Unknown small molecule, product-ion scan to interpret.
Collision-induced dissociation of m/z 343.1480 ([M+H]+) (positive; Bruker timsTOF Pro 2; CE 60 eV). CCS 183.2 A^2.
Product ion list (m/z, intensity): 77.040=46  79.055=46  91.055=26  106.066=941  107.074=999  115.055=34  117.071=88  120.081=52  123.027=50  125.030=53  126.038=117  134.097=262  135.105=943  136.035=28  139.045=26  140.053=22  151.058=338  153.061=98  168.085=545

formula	C19H22N2O2S
groups	amide; benzene ring; thiophene
smiles	CC(=O)Nc1ccc(CC(=O)Nc2sc3c(c2C)CCCC3)cc1
name	2-(4-acetamidophenyl)-N-(3-methyl-4,5,6,7-tetrahydro-1-benzothiophen-2-yl)acetamide
